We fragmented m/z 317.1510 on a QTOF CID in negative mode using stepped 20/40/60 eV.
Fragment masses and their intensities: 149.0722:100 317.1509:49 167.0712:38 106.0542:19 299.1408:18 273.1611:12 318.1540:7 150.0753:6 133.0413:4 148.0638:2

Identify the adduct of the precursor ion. [M-H]-
Formula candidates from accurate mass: C17H22N2O4 (+1.0 ppm), C14H23FN2O5 (-2.6 ppm), C18H23FN2S (+5.3 ppm), C11H24F2N2O6 (-6.2 ppm); 33 CHNOPSFCl formulas within 10 ppm
Write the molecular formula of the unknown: C17H22N2O4
MS2 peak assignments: 299.1408 C17H19N2O3-, 273.1611 C16H21N2O2-, 167.0712 C9H11O3-, 149.0722 C8H9N2O-, 133.0413 C7H5N2O-, 106.0542 C6H6N2-
Structure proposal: CC(=O)Nc1ccc(NC(=O)CC2(C(=O)O)CCCCC2)cc1
